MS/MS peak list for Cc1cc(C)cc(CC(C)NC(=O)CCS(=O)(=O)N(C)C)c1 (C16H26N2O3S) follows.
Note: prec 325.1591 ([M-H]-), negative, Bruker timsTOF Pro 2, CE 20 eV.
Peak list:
SMALL (up to 5%): 281.1559. MEDIUM (5 to 30%): 108.0110. LARGE (over 30%): 232.1339,280.1010.
Ion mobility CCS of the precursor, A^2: 181.0
